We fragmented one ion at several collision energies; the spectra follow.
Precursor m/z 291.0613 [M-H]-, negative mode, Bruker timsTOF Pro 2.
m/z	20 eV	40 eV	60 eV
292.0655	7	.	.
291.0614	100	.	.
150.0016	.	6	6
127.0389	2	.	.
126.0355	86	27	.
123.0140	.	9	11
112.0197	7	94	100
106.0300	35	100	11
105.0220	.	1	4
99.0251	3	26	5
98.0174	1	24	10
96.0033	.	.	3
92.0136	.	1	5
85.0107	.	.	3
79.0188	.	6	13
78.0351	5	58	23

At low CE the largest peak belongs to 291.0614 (C14H12FN2O2S-); by high CE, 112.0197 (C8H2N-) is largest.
1. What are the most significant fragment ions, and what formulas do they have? 126.0355 C6H5FNO-; 123.0140 C6H5NS-; 112.0197 C8H2N-; 106.0300 C6H4NO-; 79.0188 C5H3O-; 78.0351 C5H4N-
2. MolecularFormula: C14H13FN2O2S
3. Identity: 2-(5-fluoro-2-oxo-1,2-dihydropyridin-1-yl)-N-[3-(methylsulfanyl)phenyl]acetamide
4. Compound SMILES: CSc1cccc(NC(=O)Cn2cc(F)ccc2=O)c1
